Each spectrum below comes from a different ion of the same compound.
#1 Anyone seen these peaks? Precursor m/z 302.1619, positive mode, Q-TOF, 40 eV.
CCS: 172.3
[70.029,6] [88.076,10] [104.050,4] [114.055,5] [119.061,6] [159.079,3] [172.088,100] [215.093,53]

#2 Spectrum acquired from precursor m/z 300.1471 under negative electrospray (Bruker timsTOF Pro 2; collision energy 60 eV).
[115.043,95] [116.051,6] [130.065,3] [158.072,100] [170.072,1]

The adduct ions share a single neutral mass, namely 301.1546 from 302.1619 as [M+H]+; 301.1544 from 300.1471 as [M-H]-.
formula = C15H19N5O2
fragments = from the [M+H]+ precursor, 215.093 C11H11N4O+, 172.088 C10H10N3+, 114.055 C5H8NO2+, 88.076 C4H10NO+, 70.029 C3H4NO+
smiles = N1(C(=O)NCCc2nc(-c3ccccc3)n[nH]2)CCOCC1
name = N-[2-(3-phenyl-1H-1,2,4-triazol-5-yl)ethyl]morpholine-4-carboxamide
